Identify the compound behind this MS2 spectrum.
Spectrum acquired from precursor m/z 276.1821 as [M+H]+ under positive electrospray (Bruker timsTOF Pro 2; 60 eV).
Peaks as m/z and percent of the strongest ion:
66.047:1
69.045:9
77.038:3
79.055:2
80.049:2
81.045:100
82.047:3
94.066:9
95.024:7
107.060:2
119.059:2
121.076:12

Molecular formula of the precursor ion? C14H22N5O+. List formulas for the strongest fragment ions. 121.076 C7H9N2+; 95.024 C4H3N2O+; 94.066 C6H8N+; 81.045 C4H5N2+; 69.045 C3H5N2+. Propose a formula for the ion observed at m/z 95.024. C4H3N2O+. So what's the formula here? C14H21N5O. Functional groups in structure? secondary amine, imidazole, pyrazole. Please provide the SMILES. CCn1nccc1C1OCCC1CNCc1ncc[nH]1.
